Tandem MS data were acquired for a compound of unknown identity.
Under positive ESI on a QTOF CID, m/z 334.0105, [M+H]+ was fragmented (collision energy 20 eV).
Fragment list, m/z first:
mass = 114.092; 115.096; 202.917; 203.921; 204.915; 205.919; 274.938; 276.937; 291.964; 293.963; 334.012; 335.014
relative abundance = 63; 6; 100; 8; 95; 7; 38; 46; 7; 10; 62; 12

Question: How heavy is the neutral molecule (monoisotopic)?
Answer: 333.0034
Question: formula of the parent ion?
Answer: C12H17BrNO3S+
Question: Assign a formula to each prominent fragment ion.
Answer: 291.964 C9H11BrNO3S+; 274.938 C9H8BrO3S+; 202.917 C6H4BrOS+; 114.092 C6H12NO+
Question: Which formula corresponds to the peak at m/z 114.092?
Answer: C6H12NO+
Question: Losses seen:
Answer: C3H6 (propene) to 291.964
Question: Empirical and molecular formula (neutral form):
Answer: C12H16BrNO3S
Question: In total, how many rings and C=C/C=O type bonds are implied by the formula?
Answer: 5
Question: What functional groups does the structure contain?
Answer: amide; benzene ring; aryl bromide
Question: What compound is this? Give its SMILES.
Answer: O=S(=O)(CCC(=O)NC(C)C)c1cccc(Br)c1
